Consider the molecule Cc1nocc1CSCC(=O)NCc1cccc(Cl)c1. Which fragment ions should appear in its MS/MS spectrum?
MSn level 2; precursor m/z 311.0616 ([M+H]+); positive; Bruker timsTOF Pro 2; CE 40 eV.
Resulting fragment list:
68.050 (rel. int. 98) C4H6N+
89.039 (rel. int. 3) C7H5+
96.045 (rel. int. 100) C5H6NO+
125.016 (rel. int. 54) C7H6Cl+
